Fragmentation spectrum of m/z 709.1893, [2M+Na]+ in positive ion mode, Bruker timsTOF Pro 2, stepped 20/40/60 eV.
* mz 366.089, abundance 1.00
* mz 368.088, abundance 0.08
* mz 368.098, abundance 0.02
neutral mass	343.0991
formula	C17H17N3O3S
precursor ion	C34H34N6NaO6S2+
rdbe	11
